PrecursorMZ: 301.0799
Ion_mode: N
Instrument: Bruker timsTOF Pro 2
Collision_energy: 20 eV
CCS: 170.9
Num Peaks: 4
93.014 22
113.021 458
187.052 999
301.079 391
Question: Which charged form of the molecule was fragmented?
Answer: [M-H]-
Question: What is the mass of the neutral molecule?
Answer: 302.0867
Question: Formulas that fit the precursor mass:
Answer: C17H16FO2P (-0.1 ppm), C11H24ClO3PS (-0.2 ppm), C16H12F2N2O2 (+1.6 ppm), C11H12F6N2O (+5.9 ppm), C10H15ClN6O3 (-7.4 ppm); 53 CHNOPSFCl formulas within 10 ppm
Question: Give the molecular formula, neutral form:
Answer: C16H12F2N2O2
Question: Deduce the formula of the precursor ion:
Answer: C16H11F2N2O2-
Question: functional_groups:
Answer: amide; lactam; benzene ring; aryl fluoride
Question: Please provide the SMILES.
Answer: CN1C(=O)Cc2cc(NC(=O)c3cc(F)ccc3F)ccc21
